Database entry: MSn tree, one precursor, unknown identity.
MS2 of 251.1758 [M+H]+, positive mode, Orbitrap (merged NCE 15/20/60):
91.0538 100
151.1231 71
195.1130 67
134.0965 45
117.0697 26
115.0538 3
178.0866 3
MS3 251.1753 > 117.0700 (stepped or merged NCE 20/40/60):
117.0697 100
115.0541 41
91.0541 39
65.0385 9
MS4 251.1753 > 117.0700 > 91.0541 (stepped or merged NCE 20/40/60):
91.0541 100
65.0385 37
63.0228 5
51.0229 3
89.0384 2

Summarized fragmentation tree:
C14H23N2O2+ -(C5H14N2O2)-> C9H9+ -(C2H2)-> C7H7+
Formula	C14H22N2O2
Smiles	CC(C)(C)OC(=O)NC(CN)Cc1ccccc1
